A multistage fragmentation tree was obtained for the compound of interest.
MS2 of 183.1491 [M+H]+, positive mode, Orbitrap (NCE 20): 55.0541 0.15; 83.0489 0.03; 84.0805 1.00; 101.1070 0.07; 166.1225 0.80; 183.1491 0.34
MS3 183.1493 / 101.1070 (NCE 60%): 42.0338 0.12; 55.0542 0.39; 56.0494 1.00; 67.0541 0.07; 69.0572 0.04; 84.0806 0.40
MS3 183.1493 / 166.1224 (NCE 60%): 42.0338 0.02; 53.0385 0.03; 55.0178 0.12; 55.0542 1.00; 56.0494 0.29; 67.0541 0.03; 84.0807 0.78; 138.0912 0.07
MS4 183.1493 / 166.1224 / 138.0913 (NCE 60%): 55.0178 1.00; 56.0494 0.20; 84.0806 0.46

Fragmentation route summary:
C10H19N2O+, minus C5H6O gives C5H13N2+
C10H19N2O+, minus H3N gives C10H16NO+, minus C2H4 gives C8H12NO+
formula	C10H18N2O
smiles	NC1CCCN(C(=O)C2CCC2)C1
